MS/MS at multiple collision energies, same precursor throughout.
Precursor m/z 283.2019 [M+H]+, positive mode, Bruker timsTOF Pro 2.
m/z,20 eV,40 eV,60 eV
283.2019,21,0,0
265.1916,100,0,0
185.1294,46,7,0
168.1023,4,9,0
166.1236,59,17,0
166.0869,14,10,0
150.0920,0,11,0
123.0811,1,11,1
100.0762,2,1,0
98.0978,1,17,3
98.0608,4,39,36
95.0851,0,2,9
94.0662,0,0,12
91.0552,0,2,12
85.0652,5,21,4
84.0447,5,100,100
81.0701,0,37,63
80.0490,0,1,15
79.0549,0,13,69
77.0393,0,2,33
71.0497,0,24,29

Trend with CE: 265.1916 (C15H25N2O2+) dominant early, 84.0447 (C4H6NO+) dominant late.
Fragments: 265.1916 C15H25N2O2+, 185.1294 C9H17N2O2+, 166.1236 C10H16NO+, 166.0869 C9H12NO2+, 150.0920 C9H12NO+, 123.0811 C8H11O+, 98.0978 C6H12N+, 98.0608 C5H8NO+
Formula: C15H26N2O3
Smiles: O=C1CCC(NCC2(O)CCCC2)C(C2CCCO2)N1
